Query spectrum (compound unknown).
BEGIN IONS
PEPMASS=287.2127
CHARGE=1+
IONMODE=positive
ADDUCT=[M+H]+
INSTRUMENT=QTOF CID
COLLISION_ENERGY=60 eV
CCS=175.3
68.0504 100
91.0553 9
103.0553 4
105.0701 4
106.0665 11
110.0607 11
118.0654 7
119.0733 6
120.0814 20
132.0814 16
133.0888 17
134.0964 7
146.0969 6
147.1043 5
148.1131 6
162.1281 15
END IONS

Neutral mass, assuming [M+H]+: 287.2127 - 1.0073 = 286.2054 Da.
My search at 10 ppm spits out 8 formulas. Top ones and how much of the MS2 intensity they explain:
C15H27FN2O2 -0.8 ppm, 55%
C18H26N2O +3.2 ppm, 100%
C8H24F2N8O +4.6 ppm, 19%
C11H23FN8 +8.6 ppm, 82%
C15H30N2OS -8.6 ppm, 45%
Note: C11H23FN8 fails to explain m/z 110.0607, but C18H26N2O accounts for it as C6H8NO+.
Best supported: C18H26N2O, mass error +3.2 ppm, RDBE 7.
Consistent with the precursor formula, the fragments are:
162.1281 C11H16N+, loss of C7H11NO
134.0964 C9H12N+, loss of C9H15NO
133.0888 C9H11N+, loss of C9H16NO
132.0814 C9H10N+, loss of C9H17NO
110.0607 C6H8NO+, loss of C12H19N
91.0553 C7H7+, loss of C11H20N2O; benzyl/tropylium
68.0504 C4H6N+, loss of C14H21NO
Best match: Cc1noc(C)c1CNc1ccc(C(C)C)cc1C(C)C [C18H26N2O]
